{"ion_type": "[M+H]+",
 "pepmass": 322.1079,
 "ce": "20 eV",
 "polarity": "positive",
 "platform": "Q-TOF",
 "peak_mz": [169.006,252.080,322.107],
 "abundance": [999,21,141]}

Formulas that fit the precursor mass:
C17H17F2NOS (+2.3 ppm), C14H16ClN5O2 (+4.3 ppm), C13H17F2NO6 (-5.5 ppm), C13H20ClNO6 (+8.4 ppm); 61 CHNOPSFCl formulas within 10 ppm
Molecular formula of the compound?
C14H16ClN5O2
SMILES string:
COc1ccc(Cl)cc1C(=O)N1CCCC(c2nnn[nH]2)C1
